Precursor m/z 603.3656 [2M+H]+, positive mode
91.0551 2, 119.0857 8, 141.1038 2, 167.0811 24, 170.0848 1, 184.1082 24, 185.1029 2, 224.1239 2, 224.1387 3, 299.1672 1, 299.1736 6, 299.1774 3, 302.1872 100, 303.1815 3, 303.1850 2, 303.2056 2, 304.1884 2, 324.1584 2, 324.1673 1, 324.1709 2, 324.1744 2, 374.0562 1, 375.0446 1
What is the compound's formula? C17H23N3O2
Note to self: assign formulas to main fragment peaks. 302.1872 C17H24N3O2+; 184.1082 C8H14N3O2+; 167.0811 C8H11N2O2+
Give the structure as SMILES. N1CC2(CCN(C(=O)NC(CC)c3ccccc3)C2)CC1=O
Instrument: Bruker timsTOF Pro 2
CE: 40 eV
Collision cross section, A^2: 236.9
